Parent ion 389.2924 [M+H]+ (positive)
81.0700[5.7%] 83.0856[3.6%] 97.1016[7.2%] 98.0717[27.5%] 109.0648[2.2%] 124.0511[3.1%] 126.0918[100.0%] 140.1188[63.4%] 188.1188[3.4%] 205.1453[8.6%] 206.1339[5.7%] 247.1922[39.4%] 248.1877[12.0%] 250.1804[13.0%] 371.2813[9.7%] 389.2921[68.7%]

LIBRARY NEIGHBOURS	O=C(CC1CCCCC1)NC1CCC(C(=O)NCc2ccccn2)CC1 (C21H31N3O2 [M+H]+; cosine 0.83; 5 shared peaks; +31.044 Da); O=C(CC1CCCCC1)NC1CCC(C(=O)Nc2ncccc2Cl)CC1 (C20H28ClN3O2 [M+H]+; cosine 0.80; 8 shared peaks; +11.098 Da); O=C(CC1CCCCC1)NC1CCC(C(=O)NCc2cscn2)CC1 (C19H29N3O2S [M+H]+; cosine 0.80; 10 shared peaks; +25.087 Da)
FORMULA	C22H36N4O2
PRECURSOR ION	C22H37N4O2+
FRAGMENTS	247.1922 C14H23N4+; 140.1188 C7H14N3+; 126.0918 C7H12NO+
SMILES	Cc1cc(NC(=O)C2CCC(NC(=O)CC3CCCCC3)CC2)nn1C(C)C
INSTRUMENT	Bruker timsTOF Pro 2
COLLISION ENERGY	20/40/60 eV combined
CCS	204.5
